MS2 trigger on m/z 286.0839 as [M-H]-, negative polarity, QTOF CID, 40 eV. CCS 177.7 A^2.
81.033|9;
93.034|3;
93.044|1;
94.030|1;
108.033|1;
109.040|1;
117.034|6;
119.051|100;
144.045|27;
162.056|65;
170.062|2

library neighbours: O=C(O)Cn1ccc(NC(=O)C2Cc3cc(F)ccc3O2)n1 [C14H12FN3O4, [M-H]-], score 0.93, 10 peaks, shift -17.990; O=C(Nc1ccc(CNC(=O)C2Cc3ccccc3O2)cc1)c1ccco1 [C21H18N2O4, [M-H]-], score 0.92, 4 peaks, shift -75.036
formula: C14H13N3O4
precursor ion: C14H12N3O4-
smiles: O=C(O)Cn1ccc(NC(=O)C2Cc3ccccc3O2)n1
